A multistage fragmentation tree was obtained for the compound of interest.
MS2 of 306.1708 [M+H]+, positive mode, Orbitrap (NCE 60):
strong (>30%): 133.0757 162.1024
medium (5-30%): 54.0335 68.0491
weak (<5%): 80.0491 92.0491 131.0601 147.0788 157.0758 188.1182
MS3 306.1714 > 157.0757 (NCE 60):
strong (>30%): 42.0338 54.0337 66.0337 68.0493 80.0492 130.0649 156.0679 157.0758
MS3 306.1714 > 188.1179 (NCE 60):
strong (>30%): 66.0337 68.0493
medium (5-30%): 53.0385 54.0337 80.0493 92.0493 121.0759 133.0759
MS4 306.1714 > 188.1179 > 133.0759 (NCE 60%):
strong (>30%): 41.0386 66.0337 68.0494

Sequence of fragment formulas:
C18H20N5+ -(C8H11N3)-> C10H9N2+
C18H20N5+ -(C7H6N2)-> C11H14N3+ -(C3H5N)-> C8H9N2+
1. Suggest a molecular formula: C18H19N5
2. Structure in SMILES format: Cc1cc(N2CC(n3cnc4ccccc43)C2)nc(C2CC2)n1
